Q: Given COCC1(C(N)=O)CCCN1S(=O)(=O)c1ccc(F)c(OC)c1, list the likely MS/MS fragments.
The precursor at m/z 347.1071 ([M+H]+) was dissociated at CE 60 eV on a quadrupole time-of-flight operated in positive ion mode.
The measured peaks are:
75.0230 / 206
77.0387 / 545
80.0495 / 242
81.0448 / 213
95.0293 / 999
97.0467 / 238
110.0165 / 496
125.0400 / 511
CCS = 173.2
